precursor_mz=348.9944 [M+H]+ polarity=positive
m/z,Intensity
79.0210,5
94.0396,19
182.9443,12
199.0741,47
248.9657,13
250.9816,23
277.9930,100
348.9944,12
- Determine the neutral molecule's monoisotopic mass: 347.9858
- What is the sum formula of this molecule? C13H9BrN4O3
- Note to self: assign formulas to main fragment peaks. 277.9930 C11H9BrN3O+, 250.9816 C10H8BrN2O+, 199.0741 C11H9N3O+
- What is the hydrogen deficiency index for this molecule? 11
- 2D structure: N1C(=O)CN(N=Cc2ncc(-c3ccc(Br)cc3)o2)C1=O
- Record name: Azumolene
- Which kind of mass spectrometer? Orbitrap ID-X
- Collision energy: NCE 30%
